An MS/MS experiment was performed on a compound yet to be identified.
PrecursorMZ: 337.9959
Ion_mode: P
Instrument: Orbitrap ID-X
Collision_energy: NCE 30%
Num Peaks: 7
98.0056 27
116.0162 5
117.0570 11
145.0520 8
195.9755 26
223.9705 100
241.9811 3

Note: [M+H]+ assumed; M = 337.9959 - 1.0073 = 336.9886 Da.
The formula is C13H12BrN3OS (+0.5 ppm, RDBE 9).
Peak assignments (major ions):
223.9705 C9H7BrNO+, loss of C4H6N2S
195.9755 C8H7BrN+, loss of C5H6N2OS
145.0520 C9H7NO+, loss of C4H6BrN2S
117.0570 C8H7N+, loss of C5H6BrN2OS
98.0056 C4H4NS+, loss of C9H9BrN2O
Suggested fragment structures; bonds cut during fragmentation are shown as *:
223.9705 *C(=O)c1cc(Br)cnc1C1CC1
195.9755 *c1cc(Br)cnc1C1CC1
145.0520 *C(=O)c1cc(*)cnc1C1CC1
117.0570 *c1cnc(C2CC2)c(*)c1
Confirmed: c1nc(C2CC2)c(C(=O)NCc2nccs2)cc1Br (C13H12BrN3OS).
